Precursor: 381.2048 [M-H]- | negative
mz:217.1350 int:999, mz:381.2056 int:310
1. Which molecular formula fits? C20H26N6O2
2. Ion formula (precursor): C20H25N6O2-
3. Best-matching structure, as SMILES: O=C(Nc1ccc(C(=O)N2CCCCCC2)cc1)NC1CCCn2ncnc21
4. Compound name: 1-[4-(azepane-1-carbonyl)phenyl]-3-{5H,6H,7H,8H-[1,2,4]triazolo[1,5-a]pyridin-8-yl}urea
5. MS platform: Bruker timsTOF Pro 2
6. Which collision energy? 20 eV
7. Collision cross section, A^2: 208.3
